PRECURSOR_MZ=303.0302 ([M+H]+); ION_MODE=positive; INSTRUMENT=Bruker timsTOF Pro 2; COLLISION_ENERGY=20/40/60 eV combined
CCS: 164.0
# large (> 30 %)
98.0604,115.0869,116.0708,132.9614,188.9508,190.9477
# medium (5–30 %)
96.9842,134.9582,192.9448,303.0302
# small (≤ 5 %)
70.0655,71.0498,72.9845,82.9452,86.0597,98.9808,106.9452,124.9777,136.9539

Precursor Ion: C12H13Cl2N2O3+
Formula: C12H12Cl2N2O3
Rdbe: 7
Groups: amide, phenol, benzene ring, aryl chloride
Smiles: NC(=O)CC1CN(C(=O)c2c(O)cc(Cl)cc2Cl)C1
